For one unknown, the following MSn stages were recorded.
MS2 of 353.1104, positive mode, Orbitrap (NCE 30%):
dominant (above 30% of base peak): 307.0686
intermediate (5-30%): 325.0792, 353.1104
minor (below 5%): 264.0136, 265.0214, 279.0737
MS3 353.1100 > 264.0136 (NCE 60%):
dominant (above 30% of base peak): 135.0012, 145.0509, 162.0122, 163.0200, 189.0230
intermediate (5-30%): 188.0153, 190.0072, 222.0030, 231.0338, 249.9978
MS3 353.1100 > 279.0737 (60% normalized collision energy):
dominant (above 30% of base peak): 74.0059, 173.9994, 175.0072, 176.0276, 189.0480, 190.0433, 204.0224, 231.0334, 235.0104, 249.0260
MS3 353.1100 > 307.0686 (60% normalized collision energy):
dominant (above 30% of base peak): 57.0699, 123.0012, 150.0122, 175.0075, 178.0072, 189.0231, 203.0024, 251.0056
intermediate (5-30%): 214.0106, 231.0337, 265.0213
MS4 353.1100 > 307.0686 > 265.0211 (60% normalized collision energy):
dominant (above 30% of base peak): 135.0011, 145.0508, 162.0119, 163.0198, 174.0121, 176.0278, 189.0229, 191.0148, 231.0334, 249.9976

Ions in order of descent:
C15H21N4O2S2+ -(C3H6O2)-> C12H15N4S2+
C15H21N4O2S2+ -(C2H6O)-> C13H15N4OS2+ -(C3H6)-> C10H9N4OS2+
Adduct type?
[M+H]+
Which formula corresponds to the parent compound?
C15H20N4O2S2
Structure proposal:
C(=O)(OCC)c1sc2nc(SC)nc3c2c1NCN3CCCC
